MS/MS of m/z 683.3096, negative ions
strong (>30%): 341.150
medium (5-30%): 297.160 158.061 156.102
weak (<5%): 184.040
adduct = [2M-H]-
neutral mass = 342.1580
formula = C19H22N2O4
fragments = 341.150 C19H21N2O4-, 297.160 C18H21N2O2-, 158.061 C10H8NO-, 156.102 C8H14NO2-
groups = carboxylic acid, amide, benzene ring, pyridine, pyrrolidine
smiles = CC(C)C1(C(=O)O)CCN(C(=O)Cn2ccc(=O)c3ccccc32)C1
instrument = Bruker timsTOF Pro 2
collision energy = stepped 20/40/60 eV
ccs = 259.2
